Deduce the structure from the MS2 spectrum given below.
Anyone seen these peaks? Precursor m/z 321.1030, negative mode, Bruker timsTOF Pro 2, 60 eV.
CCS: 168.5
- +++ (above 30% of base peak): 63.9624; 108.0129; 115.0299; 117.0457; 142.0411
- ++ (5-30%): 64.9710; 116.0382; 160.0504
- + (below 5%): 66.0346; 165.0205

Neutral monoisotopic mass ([M-H]-): 321.1030 + 1.0073 = 322.1103 Da
There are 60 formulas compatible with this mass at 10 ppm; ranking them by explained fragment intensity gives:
C14H18N4O3S +1.0 ppm, 100%
C12H23N2O4PS -4.2 ppm, 89%
C12H12F2N8O +0.2 ppm, 78%
C17H14F4N2 +3.0 ppm, 78%
C15H11FN8 +3.7 ppm, 78%
Final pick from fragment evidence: C14H18N4O3S, at +1.0 ppm, RDBE 8.
Assign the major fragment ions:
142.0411 C8H4N3-, loss of C6H13NO3S
117.0457 C7H5N2-, loss of C7H12N2O3S
116.0382 C7H4N2-, loss of C7H13N2O3S
115.0299 C7H3N2-, loss of C7H14N2O3S
108.0129 C2H6NO2S-, loss of C12H11N3O
64.9710 HO2S-, loss of C14H16N4O
63.9624 O2S-, loss of C14H17N4O
Bond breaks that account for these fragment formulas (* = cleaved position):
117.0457 *c1cccc2cn[nH]c12
116.0382 *c1cccc2cn[nH]c12
115.0299 *c1cccc2cn[nH]c12
108.0129 *S(=O)(=O)NCC
Compound: CCNS(=O)(=O)C1CCN(C(=O)c2cccc3cn[nH]c23)C1; Formula: C14H18N4O3S
